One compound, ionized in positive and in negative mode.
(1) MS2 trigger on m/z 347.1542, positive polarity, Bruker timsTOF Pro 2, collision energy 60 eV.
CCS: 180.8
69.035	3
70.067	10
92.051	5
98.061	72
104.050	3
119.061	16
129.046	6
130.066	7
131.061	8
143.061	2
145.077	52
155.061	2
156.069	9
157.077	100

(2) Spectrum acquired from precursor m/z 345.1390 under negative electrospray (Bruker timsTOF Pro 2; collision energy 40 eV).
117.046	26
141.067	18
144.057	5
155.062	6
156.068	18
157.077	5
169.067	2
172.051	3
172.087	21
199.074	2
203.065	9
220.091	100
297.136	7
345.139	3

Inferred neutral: 346.1469 from 347.1542 as [M+H]+, 346.1463 from 345.1390 as [M-H]-
FORMULA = C17H22N4O2S
FRAGMENTS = from the [M-H]- precursor, 220.091 C11H14N3S-, 203.065 C11H11N2S-, 172.087 C10H10N3-, 141.067 C6H9N2O2-, 117.046 C7H5N2-
SMILES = CSCCC(NC(=O)CN1CCCC1=O)c1nc2ccccc2[nH]1
